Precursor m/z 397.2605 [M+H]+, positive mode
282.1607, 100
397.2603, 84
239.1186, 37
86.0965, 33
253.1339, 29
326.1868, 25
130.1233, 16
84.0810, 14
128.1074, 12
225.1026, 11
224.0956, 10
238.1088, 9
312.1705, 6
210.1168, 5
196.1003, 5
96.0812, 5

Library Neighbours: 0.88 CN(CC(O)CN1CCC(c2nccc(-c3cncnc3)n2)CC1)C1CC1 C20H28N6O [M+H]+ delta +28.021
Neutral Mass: 396.2525
Candidate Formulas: C16H32N10S (0.0 ppm), C23H32N4O2 (+1.8 ppm), C13H33FN10OS (-2.9 ppm), C20H38F2O3S (+5.7 ppm); 43 CHNOPSFCl formulas within 10 ppm
Formula: C23H32N4O2
Diagnostic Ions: 84.0810 = tetrahydropyridinium (piperidine type)
Smiles: COc1ccc(-c2ccnc(C3CCN(CC(O)CN(C)C4CC4)CC3)n2)cc1
Instrument: Bruker timsTOF Pro 2
Collision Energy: stepped 20/40/60 eV
Ccs: 203.7
